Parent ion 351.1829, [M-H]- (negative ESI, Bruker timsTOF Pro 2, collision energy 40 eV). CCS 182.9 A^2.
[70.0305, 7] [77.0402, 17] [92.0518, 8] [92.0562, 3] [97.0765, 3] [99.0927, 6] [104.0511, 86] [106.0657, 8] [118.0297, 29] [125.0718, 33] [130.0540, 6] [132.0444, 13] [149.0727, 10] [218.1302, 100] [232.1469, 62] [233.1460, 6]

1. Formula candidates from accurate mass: C12H26ClFN8O (-0.1 ppm), C20H24N4O2 (+0.7 ppm), C20H29FO2S (+8.4 ppm); 39 CHNOPSFCl formulas within 10 ppm
2. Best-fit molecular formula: C20H24N4O2
3. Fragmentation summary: 232.1469 C13H18N3O-, 218.1302 C12H16N3O-, 125.0718 C6H9N2O-, 118.0297 C7H4NO-, 104.0511 C7H6N-
4. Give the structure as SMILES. O=C(NCc1ccccc1)NC1CCN(C(=O)Nc2ccccc2)CC1
5. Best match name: 4-[(benzylcarbamoyl)amino]-N-phenylpiperidine-1-carboxamide
